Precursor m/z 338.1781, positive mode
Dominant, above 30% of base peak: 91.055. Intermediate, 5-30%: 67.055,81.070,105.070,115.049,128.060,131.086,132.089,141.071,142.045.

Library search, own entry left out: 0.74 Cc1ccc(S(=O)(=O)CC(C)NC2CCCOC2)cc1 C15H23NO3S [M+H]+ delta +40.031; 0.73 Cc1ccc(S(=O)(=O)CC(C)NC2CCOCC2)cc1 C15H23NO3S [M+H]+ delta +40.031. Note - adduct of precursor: [M+H]+. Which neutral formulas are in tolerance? C18H27NO3S (-1.0 ppm), C13H22F3N5O2 (-5.1 ppm), C15H26ClF2N3O (-7.2 ppm), C16H24FN5S (-8.4 ppm); 33 CHNOPSFCl formulas within 10 ppm. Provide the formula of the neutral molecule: C18H27NO3S. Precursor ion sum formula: C18H28NO3S+. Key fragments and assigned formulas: 128.060 C10H8+, 91.055 C7H7+, 67.055 C5H7+. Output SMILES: O=S(=O)(NCC1CCC(c2ccccc2)CC1)C1CCOCC1. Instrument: Bruker timsTOF Pro 2. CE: 60 eV. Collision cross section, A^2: 177.8.
